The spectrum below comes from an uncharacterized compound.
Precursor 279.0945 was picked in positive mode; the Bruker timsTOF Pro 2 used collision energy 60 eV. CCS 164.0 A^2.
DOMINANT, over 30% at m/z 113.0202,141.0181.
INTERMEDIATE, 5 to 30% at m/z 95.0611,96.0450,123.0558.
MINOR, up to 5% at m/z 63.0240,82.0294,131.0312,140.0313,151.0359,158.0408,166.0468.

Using [M+H]+, the arithmetic 279.0945 - 1.0073 gives 278.0872 Da for M.
Accurate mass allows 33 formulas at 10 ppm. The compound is C14H12F2N2O2 (+1.9 ppm, 9 rings plus double bonds).
Breaking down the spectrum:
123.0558 C6H7N2O+, loss of C8H6F2O
113.0202 C6H3F2+, loss of C8H10N2O2
Substructures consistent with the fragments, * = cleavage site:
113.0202 *c1cc(F)cc(F)c1
We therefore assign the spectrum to c1c(F)cc(C(=O)Nc2ccc(OC)nc2C)cc1F, a compound of formula C14H12F2N2O2.
